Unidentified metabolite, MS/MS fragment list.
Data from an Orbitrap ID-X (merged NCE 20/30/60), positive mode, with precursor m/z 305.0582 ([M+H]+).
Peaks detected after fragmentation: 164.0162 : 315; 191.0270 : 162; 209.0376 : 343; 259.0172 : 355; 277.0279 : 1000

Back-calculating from [M+H]+, 305.0582 - 1.0073 yields a neutral mass of 304.0509 Da.
Elemental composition C14H12N2O4S (-2.8 ppm, RDBE 10), picked from 33 formulas within 5 ppm.
MS2 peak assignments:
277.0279 C12H9N2O4S+, loss of ethylene (C2H4)
259.0172 C12H7N2O3S+, loss of ethanol (C2H6O)
191.0270 C9H7N2OS+, loss of C5H6O3
Bond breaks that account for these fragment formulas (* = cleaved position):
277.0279 *OC(=O)c1cnc2sc3cc(OC)ccc3n2c1=O
259.0172 *C(=O)c1cnc2sc3cc(OC)ccc3n2c1=O
Hit: ethyl 8-methoxy-4-oxo-4H-pyrimido[2,1-b][1,3]benzothiazole-3-carboxylate, C14H12N2O4S, CCOC(=O)c1cnc2sc3cc(OC)ccc3n2c1=O
